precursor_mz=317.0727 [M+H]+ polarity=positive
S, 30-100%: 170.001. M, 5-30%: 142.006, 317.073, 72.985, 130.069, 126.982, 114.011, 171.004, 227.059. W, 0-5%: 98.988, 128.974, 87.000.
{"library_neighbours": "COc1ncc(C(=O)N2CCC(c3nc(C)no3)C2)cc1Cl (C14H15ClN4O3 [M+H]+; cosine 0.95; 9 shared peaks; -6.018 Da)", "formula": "C13H17ClN2O3S", "fragments": "227.059 C10H12ClN2O2+, 170.001 C7H5ClNO2+, 142.006 C6H5ClNO+, 130.069 C6H12NS+, 126.982 C5H2ClNO+, 114.011 C5H5ClN+, 98.988 C4H2ClN+", "smiles": "COc1ncc(C(=O)N2CC(C)S(=O)C(C)C2)cc1Cl", "instrument": "Bruker timsTOF Pro 2", "collision_energy": "stepped 20/40/60 eV"}
